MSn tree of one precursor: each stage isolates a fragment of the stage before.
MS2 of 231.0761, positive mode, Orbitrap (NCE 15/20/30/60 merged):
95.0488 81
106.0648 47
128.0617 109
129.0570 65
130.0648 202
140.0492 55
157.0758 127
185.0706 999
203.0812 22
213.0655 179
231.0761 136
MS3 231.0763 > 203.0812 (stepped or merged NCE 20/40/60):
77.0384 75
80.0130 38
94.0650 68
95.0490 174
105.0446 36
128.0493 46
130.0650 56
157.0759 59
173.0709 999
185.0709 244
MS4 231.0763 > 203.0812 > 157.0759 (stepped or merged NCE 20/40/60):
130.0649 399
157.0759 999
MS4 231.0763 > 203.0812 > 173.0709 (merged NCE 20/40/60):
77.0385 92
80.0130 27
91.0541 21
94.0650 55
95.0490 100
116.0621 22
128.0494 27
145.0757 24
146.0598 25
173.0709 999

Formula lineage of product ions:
C12H11N2O3+ -(CO)-> C11H11N2O2+ -(CH2O2)-> C10H9N2+
C12H11N2O3+ -(CO)-> C11H11N2O2+ -(CH2O)-> C10H9N2O+
Adduct: [M+H]+
Formula: C12H10N2O3
Smiles: c1(-c2ccccc2)ccc(=O)n(CC(=O)O)n1
